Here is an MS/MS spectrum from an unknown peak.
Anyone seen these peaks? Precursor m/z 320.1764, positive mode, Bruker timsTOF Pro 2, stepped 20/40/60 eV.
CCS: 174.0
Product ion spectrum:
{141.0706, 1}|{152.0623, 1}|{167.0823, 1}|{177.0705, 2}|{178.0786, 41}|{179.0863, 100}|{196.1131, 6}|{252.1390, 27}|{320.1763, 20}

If [M+H]+ is correct, the neutral compound is 320.1764 - 1.0073 = 319.1691 Da.
Tolerance 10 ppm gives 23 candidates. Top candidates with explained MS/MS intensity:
C8H24F2N7O2P -1.9 ppm, 83%
C20H21N3O +2.1 ppm, 99%
C10H19F2N9O +3.3 ppm, 77%
C12H25N5O3S +4.1 ppm, 99%
C13H18FN9 +6.9 ppm, 84%
Fragment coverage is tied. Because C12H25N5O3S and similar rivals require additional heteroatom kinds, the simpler C20H21N3O is chosen (+2.1 ppm; RDBE 12).
So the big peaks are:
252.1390 C17H18NO+, loss of C3H4N2
196.1131 C14H14N+, loss of C6H8N2O
179.0863 C14H11+, loss of C6H11N3O
178.0786 C14H10+, loss of C6H12N3O
Substructure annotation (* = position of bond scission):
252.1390 *Cc1ccc(-c2ccccc2CNC(=O)CC)cc1
196.1131 *Cc1ccc(-c2ccccc2CN*)cc1
179.0863 *Cc1ccc(-c2ccccc2C*)cc1
178.0786 *Cc1ccc(-c2ccccc2C*)cc1
Everything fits N-({4'-[(1H-imidazol-1-yl)methyl]-[1,1'-biphenyl]-2-yl}methyl)propanamide, C20H21N3O, SMILES CCC(=O)NCc1ccccc1-c1ccc(Cn2ccnc2)cc1.
